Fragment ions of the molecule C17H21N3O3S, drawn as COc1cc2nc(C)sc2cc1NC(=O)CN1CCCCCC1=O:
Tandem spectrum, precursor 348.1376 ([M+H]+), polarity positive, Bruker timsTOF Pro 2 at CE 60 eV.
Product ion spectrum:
MZ Abund
98.0968 12
152.0407 6
165.0250 6
165.9962 5
180.0357 100
195.0593 15
206.0150 8
207.0229 17
